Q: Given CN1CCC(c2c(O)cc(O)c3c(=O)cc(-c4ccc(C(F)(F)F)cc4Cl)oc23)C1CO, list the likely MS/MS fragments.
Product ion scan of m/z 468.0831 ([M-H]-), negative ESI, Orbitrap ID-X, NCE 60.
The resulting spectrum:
mz=65.003 int=13; mz=178.086 int=25; mz=178.988 int=19 (C7H3ClF3-); mz=244.998 int=18;
mz=246.076 int=17 (C13H12NO4-); mz=246.977 int=22; mz=345.037 int=19; mz=381.013 int=100;
mz=468.082 int=24 (C22H18ClF3NO5-)
